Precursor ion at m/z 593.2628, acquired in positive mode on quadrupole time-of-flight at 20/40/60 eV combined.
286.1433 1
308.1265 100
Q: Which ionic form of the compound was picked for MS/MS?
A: [2M+Na]+
Q: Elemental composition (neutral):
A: C17H19NO3
Q: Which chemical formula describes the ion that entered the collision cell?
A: C34H38N2NaO6+
Q: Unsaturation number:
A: 9
